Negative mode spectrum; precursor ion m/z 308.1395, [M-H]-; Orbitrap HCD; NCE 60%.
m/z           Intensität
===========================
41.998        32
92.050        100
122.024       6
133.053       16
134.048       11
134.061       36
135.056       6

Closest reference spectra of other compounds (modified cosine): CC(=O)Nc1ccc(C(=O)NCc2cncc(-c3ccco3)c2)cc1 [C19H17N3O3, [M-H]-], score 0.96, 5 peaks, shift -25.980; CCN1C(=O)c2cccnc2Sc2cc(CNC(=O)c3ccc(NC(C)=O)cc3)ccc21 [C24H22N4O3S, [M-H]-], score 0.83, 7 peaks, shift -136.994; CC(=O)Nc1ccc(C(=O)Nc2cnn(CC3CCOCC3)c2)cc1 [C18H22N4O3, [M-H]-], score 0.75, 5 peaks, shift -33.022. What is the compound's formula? C18H19N3O2. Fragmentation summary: 134.061 C8H8NO-, 134.048 C7H6N2O-, 133.053 C8H7NO-, 92.050 C6H6N-, 41.998 CNO-. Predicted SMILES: CC(=O)Nc1ccc(C(=O)NCc2ccc(C3CC3)nc2)cc1.
